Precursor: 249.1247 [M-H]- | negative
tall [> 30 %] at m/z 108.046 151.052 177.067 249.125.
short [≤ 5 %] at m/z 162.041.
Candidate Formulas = C13H18N2O3 (+0.9 ppm), C11H20F2N2S (+1.8 ppm), C8H19ClN6O (+4.4 ppm), C7H19N6O2P (+5.1 ppm), C11H15FN6 (-9.0 ppm); 10 CHNOPSFCl formulas within 10 ppm
Formula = C13H18N2O3
Groups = amide, alcohol, pyridine
Smiles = Cc1cc(O)nc(C(=O)NC2CC(O)C2(C)C)c1
Instrument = Bruker timsTOF Pro 2
Collision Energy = 20 eV
Ccs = 165.0
